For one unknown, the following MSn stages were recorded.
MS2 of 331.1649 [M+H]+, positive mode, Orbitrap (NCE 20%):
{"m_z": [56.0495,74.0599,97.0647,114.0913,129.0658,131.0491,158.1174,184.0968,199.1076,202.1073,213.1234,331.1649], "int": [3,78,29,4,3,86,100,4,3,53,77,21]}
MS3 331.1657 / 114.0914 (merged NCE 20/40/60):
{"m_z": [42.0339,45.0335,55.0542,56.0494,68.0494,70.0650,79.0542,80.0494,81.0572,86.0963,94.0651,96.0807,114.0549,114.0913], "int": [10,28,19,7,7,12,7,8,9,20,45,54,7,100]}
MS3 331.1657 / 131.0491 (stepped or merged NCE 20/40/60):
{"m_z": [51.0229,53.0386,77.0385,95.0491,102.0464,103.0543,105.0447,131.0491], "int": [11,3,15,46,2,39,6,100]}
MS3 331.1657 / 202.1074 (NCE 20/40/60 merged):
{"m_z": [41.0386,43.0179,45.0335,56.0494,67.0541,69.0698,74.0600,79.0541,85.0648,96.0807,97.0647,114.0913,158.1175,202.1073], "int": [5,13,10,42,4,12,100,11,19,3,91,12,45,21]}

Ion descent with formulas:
C18H23N2O4+, minus C12H11NO3 gives C6H12NO+
C18H23N2O4+, minus C9H16N2O3 gives C9H7O+
- Which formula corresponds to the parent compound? C18H22N2O4
- Top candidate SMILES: O=C(NCc1coc2ccccc12)N1CCOC2(CCCOC2)C1
